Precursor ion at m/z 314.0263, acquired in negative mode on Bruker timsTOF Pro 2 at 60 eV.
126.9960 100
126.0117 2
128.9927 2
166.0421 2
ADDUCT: [M-H]-
FORMULA: C13H14ClNO4S
GROUPS: carboxylic acid, amide, thioether, benzene ring, aryl chloride
SMILES: O=C(COc1ccc(Cl)cc1)NC1(C(=O)O)CCSC1
